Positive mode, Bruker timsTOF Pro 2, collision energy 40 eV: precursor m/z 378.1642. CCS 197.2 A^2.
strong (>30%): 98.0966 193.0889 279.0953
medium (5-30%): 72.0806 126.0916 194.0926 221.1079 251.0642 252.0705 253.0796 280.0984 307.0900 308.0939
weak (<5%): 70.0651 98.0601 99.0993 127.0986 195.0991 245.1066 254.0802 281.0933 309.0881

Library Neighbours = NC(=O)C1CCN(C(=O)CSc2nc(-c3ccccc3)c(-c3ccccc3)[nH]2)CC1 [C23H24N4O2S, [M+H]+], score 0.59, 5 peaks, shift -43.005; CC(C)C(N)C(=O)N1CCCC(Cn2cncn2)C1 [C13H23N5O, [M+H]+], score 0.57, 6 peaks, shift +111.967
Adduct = [M+H]+
Candidate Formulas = C22H23N3OS (+2.0 ppm), C12H24FN9S2 (-2.9 ppm), C16H25F2N3O3S (-4.1 ppm), C13H23N5O8 (+6.0 ppm), C14H22ClF2N7O (+7.1 ppm); 91 CHNOPSFCl formulas within 10 ppm
Formula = C22H23N3OS
Fragments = 307.0900 C18H15N2OS+, 279.0953 C17H15N2S+, 253.0796 C15H13N2S+, 252.0705 C15H12N2S+, 251.0642 C15H11N2S+, 126.0916 C7H12NO+, 98.0966 C6H12N+, 72.0806 C4H10N+
Diagnostic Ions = 70.0651 = pyrrolinium (proline/pyrrolidine immonium)
Groups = amide; thioether; benzene ring; pyrrolidine; imidazole
Smiles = CC(Sc1nc(-c2ccccc2)c(-c2ccccc2)[nH]1)C(=O)N1CCCC1
Name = 2-[(4,5-diphenyl-1H-imidazol-2-yl)sulfanyl]-1-(pyrrolidin-1-yl)propan-1-one
